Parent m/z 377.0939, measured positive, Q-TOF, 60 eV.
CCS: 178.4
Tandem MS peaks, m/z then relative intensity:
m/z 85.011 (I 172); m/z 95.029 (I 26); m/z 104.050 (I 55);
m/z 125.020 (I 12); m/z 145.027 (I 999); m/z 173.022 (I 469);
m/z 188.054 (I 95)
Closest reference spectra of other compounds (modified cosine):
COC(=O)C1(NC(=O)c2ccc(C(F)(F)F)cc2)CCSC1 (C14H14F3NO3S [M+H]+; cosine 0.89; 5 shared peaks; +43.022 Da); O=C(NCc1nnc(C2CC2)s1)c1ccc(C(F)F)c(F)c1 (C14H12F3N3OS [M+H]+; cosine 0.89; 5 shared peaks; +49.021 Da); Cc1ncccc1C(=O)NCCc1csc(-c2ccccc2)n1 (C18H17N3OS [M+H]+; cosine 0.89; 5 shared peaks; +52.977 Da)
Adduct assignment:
[M+H]+
Mass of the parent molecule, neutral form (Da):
376.0857
Candidate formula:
C19H15F3N2OS
What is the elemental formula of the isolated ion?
C19H16F3N2OS+
Identify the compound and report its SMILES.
C(CNC(=O)c1ccccc1C(F)(F)F)c1csc(-c2ccccc2)n1
